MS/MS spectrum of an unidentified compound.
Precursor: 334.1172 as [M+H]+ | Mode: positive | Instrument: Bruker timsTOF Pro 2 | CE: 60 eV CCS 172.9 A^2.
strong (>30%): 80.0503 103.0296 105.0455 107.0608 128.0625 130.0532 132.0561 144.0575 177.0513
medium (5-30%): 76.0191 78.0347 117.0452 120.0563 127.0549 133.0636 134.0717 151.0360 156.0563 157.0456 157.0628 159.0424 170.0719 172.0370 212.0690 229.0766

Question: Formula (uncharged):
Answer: C17H14F3N3O
Question: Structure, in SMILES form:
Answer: N#Cc1cccnc1N1CC(O)CC1c1cccc(C(F)(F)F)c1
